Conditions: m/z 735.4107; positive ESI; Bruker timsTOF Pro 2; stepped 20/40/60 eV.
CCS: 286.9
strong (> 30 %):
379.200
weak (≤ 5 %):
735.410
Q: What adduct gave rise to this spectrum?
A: [2M+Na]+
Q: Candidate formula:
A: C21H28N2O3
Q: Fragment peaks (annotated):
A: 379.200 C21H28N2NaO3+
Q: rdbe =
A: 9
